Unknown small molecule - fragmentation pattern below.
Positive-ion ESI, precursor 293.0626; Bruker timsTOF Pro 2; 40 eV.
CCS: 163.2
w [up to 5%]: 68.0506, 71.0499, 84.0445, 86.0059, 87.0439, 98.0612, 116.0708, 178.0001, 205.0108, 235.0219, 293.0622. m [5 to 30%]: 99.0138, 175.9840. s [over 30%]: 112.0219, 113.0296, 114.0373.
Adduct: [M+H]+
Formula: C10H16N2O4S2
Groups: alcohol; methoxy; sulfonamide; pyrrolidine; thiazole
Smiles: CCc1ncc(S(=O)(=O)N2CC(O)C(OC)C2)s1
